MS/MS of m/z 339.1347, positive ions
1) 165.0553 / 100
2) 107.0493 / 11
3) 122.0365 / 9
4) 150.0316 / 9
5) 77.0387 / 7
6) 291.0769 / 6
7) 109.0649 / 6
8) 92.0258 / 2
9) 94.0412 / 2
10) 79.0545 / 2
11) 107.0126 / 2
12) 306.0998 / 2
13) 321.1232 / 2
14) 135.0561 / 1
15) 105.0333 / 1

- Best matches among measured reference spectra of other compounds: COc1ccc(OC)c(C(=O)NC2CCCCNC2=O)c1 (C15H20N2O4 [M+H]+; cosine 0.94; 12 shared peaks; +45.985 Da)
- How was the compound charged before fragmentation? [M+H]+
- Neutral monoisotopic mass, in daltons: 338.1267
- So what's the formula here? C19H18N2O4
- Fragment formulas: 165.0553 C9H9O3+, 150.0316 C8H6O3+, 122.0365 C7H6O2+, 107.0493 C7H7O+, 77.0387 C6H5+
- Give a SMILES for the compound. COc1ccc(OC)c(C(=O)Nc2cccc3c(OC)ccnc23)c1
- Which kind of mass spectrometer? Bruker timsTOF Pro 2
- Energy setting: 40 eV
- Collision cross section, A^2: 178.1
